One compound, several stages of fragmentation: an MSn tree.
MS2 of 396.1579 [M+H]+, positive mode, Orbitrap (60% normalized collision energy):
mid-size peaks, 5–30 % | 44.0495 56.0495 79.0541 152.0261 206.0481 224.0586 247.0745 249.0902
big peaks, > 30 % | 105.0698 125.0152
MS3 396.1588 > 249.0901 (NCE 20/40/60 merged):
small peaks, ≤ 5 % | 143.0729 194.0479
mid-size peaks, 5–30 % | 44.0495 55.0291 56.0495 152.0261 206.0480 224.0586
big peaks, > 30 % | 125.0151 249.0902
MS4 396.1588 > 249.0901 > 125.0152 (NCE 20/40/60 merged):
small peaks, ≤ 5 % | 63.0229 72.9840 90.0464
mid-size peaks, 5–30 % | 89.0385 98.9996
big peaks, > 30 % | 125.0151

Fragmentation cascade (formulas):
C21H23ClN5O+ -(C9H9NO)-> C12H14ClN4+ -(C5H8N4)-> C7H6Cl+
Formula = C21H22ClN5O
Smiles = CC(NC(=O)N1CCn2c(Cc3ccccc3Cl)nnc2C1)c1ccccc1
